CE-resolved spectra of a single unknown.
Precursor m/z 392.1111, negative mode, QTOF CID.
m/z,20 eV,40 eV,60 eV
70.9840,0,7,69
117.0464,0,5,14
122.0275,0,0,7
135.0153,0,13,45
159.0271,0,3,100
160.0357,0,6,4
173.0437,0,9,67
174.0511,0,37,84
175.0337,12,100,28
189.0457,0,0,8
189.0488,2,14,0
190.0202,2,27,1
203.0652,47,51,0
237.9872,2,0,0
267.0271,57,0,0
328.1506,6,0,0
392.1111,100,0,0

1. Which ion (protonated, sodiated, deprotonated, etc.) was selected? [M-H]-
2. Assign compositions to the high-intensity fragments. 267.0271 C11H11N2O2S2-, 175.0337 C9H7N2S-
3. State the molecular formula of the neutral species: C18H23N3O3S2
4. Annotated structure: CC(C(=O)NC1CCCCC1)S(=O)(=O)Cc1nnc(-c2ccccc2)s1
